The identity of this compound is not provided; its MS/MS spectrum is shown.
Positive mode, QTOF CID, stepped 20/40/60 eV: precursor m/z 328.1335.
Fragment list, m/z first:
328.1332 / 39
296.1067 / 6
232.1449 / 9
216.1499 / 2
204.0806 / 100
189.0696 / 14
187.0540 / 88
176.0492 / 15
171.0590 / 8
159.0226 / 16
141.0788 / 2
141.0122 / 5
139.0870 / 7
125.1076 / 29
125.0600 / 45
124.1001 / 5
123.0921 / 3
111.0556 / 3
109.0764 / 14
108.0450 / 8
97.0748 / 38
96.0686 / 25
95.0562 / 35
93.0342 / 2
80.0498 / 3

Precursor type [M+H]+; M(neutral) = 328.1335 - 1.0073 = 327.1262 Da.
Exam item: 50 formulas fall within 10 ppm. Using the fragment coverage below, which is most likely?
C11H22FN3O5S -0.6 ppm, 78%
C12H15F2N7O2 +2.1 ppm, 79%
C14H21N3O4S +2.9 ppm, 84%
C9H22ClN7O2S +5.5 ppm, 80%
C9H19F2N7O2S -8.2 ppm, 83%
C14H21N3O4S accounts for the largest share of fragment intensity and is selected (+2.9 ppm, RDBE 6).
With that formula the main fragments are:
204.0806 C7H14N3O2S+, loss of C7H8O2
189.0696 C7H13N2O2S+, loss of C7H9NO2
187.0540 C7H11N2O2S+, loss of C7H11NO2
159.0226 C5H7N2O2S+, loss of C9H15NO2
125.1076 C7H13N2+, loss of C7H9NO4S
125.0600 C7H9O2+, loss of C7H13N3O2S
109.0764 C6H9N2+, loss of C8H13NO4S
97.0748 C5H9N2+, loss of C9H13NO4S
96.0686 C5H8N2+, loss of C9H14NO4S
Assigned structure Cc1c(S(=O)(=O)NC(COC)c2ccco2)c(C)nn1CC; molecular formula C14H21N3O4S.
